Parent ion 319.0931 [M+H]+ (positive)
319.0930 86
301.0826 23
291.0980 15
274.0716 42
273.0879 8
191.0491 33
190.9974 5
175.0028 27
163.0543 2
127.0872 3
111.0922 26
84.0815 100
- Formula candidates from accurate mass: C8H11F5N6O2 (-1.7 ppm), C13H16F2N2O3S (+2.7 ppm), C13H16F6S (-5.9 ppm), C10H14F4N2O5 (+6.1 ppm), C21H15FS (-6.4 ppm); 72 CHNOPSFCl formulas within 10 ppm
- MolecularFormula: C13H16F2N2O3S
- Peak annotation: 274.0716 C12H14F2NO2S+; 191.0491 C6H11N2O3S+; 84.0815 C5H10N+
- Any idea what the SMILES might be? Fc1cc(C)c(F)cc1S(=O)(=O)NC1CCCCNC1=O
- Instrument: Bruker timsTOF Pro 2
- Which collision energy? 20 eV
- Collision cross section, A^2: 168.2
